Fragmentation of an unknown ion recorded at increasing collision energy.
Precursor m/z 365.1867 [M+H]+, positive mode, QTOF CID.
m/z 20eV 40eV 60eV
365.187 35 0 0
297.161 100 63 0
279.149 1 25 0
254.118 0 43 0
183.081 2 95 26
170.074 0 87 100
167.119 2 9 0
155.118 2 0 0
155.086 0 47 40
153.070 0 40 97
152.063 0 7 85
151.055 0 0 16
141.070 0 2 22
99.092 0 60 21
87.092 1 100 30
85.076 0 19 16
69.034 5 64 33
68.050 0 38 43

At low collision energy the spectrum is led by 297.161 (C18H21N2O2+); at high energy, 170.074 (C12H10O+) takes over.
Label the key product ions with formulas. 297.161 C18H21N2O2+, 279.149 C18H19N2O+, 254.118 C16H16NO2+, 183.081 C13H11O+, 170.074 C12H10O+, 155.086 C12H11+, 153.070 C12H9+, 152.063 C12H8+. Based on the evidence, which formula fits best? C22H24N2O3. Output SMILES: O=C(COc1ccc(-c2ccccc2)cc1)N1CCN(C(=O)C2CC2)CC1. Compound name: 2-{[1,1'-biphenyl]-4-yloxy}-1-(4-cyclopropanecarbonylpiperazin-1-yl)ethan-1-one.
